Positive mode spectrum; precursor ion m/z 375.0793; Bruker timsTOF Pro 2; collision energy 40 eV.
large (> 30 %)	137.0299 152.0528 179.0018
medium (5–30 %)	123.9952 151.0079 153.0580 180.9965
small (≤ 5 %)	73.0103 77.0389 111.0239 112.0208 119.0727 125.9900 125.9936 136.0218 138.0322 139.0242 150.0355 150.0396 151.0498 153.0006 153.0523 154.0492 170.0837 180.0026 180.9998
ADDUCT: [M+H]+
FORMULA: C16H15ClN6OS
GROUPS: amide, benzene ring, thiazole, aryl chloride
NAME: 2-chloro-N-[1-(4-methyl-1,3-thiazol-2-yl)cyclobutyl]-4-(1H-1,2,3,4-tetrazol-1-yl)benzamide
SMILES: Cc1csc(C2(NC(=O)c3ccc(-n4cnnn4)cc3Cl)CCC2)n1
